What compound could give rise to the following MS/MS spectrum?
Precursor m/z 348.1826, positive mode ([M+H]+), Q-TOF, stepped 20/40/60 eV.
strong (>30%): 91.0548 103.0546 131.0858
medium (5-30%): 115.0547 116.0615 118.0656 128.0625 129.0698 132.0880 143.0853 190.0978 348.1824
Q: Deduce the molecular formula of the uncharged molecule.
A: C20H21N5O
Q: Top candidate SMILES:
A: Cc1ccc(-c2nnn(CC(=O)NCC3(c4ccccc4)CC3)n2)cc1
